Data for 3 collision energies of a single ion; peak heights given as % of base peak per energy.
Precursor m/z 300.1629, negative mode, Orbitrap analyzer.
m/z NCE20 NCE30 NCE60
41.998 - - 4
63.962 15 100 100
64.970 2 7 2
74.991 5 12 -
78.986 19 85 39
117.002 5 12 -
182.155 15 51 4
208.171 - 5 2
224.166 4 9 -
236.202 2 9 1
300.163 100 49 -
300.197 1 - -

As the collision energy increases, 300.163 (C15H26NO3S-) gives way to 63.962 (O2S-) as the dominant ion.
adduct: [M-H]-
formula: C15H27NO3S
smiles: CCCCC1CCC(C(=O)NC2CCS(=O)(=O)C2)CC1
